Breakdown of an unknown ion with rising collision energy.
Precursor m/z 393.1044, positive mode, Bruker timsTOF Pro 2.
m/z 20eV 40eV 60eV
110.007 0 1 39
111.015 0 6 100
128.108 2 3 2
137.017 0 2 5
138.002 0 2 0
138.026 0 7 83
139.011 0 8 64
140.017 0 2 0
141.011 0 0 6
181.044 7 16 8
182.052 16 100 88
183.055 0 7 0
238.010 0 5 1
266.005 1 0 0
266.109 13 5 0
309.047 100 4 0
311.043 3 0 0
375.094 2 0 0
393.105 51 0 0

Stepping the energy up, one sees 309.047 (C14H14ClN2O2S+) lose its lead to 111.015 (C5H5NS+).
adduct: [M+H]+
formula: C19H21ClN2O3S
smiles: O=C(Cc1csc(COc2ccc(Cl)cc2)n1)N1CCOCC1C1CC1
